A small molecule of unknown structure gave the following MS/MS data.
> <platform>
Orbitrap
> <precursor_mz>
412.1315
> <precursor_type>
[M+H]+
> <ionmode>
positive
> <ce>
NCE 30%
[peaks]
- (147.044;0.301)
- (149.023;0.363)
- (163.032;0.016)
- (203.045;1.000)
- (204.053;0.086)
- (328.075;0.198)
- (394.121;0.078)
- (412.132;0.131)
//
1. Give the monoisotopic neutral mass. 411.1253
2. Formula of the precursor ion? C21H22N3O4S+
3. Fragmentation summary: 394.121 C21H20N3O3S+, 328.075 C16H14N3O3S+, 204.053 C10H8N2O3+, 203.045 C10H7N2O3+
4. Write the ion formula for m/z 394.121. C21H20N3O3S+
5. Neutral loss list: H2O (water) to 394.121
6. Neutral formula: C21H21N3O4S
7. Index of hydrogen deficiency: 13
8. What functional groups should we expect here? amide, thioether, benzene ring
9. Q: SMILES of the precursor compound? CCCCC(=O)Nc1ccc(SCc2nnc(-c3ccc4c(c3)OCO4)o2)cc1
10. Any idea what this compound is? N-[4-({[5-(2H-1,3-BENZODIOXOL-5-YL)-1,3,4-OXADIAZOL-2-YL]METHYL}SULFANYL)PHENYL]PENTANAMIDE
